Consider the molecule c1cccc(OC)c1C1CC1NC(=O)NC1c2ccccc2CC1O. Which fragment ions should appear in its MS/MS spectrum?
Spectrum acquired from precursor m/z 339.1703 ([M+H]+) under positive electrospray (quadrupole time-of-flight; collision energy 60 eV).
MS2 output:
ms2:
- [77.0390, 19]
- [79.0545, 22]
- [91.0546, 100]
- [103.0546, 19]
- [105.0703, 49]
- [115.0547, 27]
- [133.0652, 38]
CCS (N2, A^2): 181.6
